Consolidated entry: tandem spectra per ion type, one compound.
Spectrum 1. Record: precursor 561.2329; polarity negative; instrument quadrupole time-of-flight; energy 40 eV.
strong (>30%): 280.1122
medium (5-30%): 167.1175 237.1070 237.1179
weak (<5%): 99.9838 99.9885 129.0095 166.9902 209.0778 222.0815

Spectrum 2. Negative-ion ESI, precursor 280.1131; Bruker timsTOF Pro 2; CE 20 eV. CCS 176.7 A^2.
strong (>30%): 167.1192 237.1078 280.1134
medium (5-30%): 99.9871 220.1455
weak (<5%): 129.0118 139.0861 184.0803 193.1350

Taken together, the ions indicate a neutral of 281.1201 from 561.2329 as [2M-H]-; 281.1204 from 280.1131 as [M-H]-.
formula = C13H19N3O2S
fragments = from the [2M-H]- precursor, 280.1122 C13H18N3O2S-, 167.1175 C9H15N2O-
smiles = O=C(NCc1csc(=O)[nH]1)C1CCN(C2CC2)CC1
